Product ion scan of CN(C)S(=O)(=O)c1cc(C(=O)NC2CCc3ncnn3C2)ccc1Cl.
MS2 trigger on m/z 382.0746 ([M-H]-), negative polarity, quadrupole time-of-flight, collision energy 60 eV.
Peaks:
(63.963 0.16)(O2S-) (64.971 0.10)(HO2S-) (91.019 0.04) (94.042 0.07)(C4H4N3-) (108.013 1.00)(C2H6NO2S-) (109.992 0.08) (111.001 0.05)(C6H4Cl-) (120.057 0.24)(C6H6N3-) (125.987 0.09) (126.996 0.04) (173.954 0.16) (173.961 0.02) (174.962 0.05)(C6H4ClO2S-) (237.079 0.02)(C13H9N4O-)
